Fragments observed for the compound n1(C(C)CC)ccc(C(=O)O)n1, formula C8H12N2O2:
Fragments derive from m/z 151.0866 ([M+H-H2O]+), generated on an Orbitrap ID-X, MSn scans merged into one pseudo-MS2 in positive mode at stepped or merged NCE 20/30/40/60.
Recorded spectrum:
40.018 [17.3] | 57.070 [5.0] <C4H9+> | 67.018 [3.4] | 95.024 [100.0] <C4H3N2O+> | 110.060 [2.1]
